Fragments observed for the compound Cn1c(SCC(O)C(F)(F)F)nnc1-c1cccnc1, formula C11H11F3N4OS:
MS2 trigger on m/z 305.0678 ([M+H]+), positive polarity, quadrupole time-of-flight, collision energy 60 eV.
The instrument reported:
74.006[13%], 78.034[36%], 105.045[36%], 117.045[10%], 118.052[9%], 119.061[61%], 132.056[13%], 133.064[64%], 134.071[33%], 159.067[17%], 191.039[100%], 193.049[20%]
